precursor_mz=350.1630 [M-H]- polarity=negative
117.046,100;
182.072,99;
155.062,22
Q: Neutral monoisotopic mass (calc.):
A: 351.1695
Q: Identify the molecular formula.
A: C19H21N5O2
Q: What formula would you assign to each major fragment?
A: 182.072 C11H8N3-; 155.062 C10H7N2-
Q: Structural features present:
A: amide; lactam; nitrile; benzene ring; pyrazole
Q: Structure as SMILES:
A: Cc1cc(C(=O)NC2CCC(=O)NC2(C)C)nn1-c1cccc(C#N)c1
Q: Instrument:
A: Bruker timsTOF Pro 2
Q: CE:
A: 20/40/60 eV combined
Q: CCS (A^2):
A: 198.5
